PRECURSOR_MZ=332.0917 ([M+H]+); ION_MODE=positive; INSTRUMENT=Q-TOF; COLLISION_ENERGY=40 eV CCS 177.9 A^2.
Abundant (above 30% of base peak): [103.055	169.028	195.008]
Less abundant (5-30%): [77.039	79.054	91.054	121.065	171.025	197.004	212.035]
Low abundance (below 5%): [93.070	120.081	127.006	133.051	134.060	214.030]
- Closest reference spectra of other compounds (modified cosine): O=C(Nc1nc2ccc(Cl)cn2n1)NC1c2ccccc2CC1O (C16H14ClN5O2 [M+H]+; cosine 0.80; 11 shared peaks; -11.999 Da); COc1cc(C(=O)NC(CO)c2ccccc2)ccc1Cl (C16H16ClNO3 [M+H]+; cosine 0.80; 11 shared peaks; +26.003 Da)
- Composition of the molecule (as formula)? C15H14ClN5O2
- Structure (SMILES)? O=C(Nc1nc2ccc(Cl)cn2n1)NC(CO)c1ccccc1
- Compound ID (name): 3-{6-chloro-[1,2,4]triazolo[1,5-a]pyridin-2-yl}-1-(2-hydroxy-1-phenylethyl)urea
